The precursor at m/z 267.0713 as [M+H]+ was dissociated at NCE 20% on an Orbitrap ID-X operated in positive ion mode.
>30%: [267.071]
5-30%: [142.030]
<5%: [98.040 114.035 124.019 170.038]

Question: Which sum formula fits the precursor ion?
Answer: C11H12FN4OS+
Question: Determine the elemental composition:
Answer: C11H11FN4OS
Question: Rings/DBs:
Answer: 8
Question: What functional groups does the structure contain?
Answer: amide; pyridine; aryl fluoride
Question: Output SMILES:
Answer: CCCc1nnc(NC(=O)c2ccc(F)cn2)s1
